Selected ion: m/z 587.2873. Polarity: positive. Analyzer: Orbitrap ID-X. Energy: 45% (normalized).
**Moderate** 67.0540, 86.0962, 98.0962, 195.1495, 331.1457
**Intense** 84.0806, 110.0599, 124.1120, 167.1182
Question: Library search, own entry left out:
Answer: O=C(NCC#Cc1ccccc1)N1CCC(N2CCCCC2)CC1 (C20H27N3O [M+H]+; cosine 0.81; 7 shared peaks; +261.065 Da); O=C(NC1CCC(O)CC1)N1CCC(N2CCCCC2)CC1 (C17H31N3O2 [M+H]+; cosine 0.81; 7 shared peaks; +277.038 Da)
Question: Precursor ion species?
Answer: [M+H]+
Question: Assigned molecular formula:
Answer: C33H38N4O6
Question: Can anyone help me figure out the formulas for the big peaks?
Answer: 195.1495 C11H19N2O+; 167.1182 C9H15N2O+; 124.1120 C8H14N+; 110.0599 C6H8NO+; 98.0962 C6H12N+; 86.0962 C5H12N+; 84.0806 C5H10N+; 67.0540 C5H7+
Question: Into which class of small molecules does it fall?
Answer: Alkaloids and derivatives > Camptothecins
Question: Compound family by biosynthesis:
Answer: Alkaloids / Tryptophan alkaloids / Pyrroloquinoline alkaloids
Question: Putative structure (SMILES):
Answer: CCc1c2c(nc3ccc(OC(=O)N4CCC(N5CCCCC5)CC4)cc13)-c1cc3c(c(=O)n1C2)COC(=O)C3(O)CC
Question: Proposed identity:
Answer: irinotecan
Question: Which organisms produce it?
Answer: Taiwanofungus camphoratus, Glycyrrhiza glabra
